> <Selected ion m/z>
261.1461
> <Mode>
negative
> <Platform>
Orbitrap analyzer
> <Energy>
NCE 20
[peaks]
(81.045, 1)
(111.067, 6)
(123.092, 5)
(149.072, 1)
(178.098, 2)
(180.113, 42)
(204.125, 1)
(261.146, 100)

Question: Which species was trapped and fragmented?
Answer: [M-H]-
Question: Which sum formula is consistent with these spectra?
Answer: C12H18N6O
Question: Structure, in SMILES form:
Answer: Cc1c(C(=O)N(C)Cc2ncn[nH]2)cnn1C(C)C
